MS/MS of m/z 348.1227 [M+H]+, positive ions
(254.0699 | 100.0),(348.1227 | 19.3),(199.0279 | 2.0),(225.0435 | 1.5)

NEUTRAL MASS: 347.1149
FORMULA: C16H18ClN5O2
PRECURSOR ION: C16H19ClN5O2+
RDBE: 10
GROUPS: carboxylic acid; tertiary amine; pyridine; piperazine; aryl chloride
SMILES: O=C(O)c1cnc(N2CCN(CCc3cnccn3)CC2)c(Cl)c1
INSTRUMENT: Bruker timsTOF Pro 2
COLLISION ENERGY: 20 eV
CCS: 183.9
